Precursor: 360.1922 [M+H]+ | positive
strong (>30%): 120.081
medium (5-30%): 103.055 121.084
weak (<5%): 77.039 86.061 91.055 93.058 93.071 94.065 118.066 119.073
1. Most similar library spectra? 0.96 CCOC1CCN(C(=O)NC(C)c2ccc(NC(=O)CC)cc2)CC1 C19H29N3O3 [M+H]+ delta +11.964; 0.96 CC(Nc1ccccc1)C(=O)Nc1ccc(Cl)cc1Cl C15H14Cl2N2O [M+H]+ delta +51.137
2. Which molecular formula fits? C19H25N3O4
3. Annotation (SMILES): CC(=O)N1CC(O)CC1C(=O)NC(C)c1ccc(NC(=O)C2CC2)cc1
4. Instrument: Bruker timsTOF Pro 2
5. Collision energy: 60 eV
6. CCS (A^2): 182.6
